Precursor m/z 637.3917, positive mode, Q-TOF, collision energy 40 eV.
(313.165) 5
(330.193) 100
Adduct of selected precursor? [2M+Na]+
Assigned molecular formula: C15H25N5O2
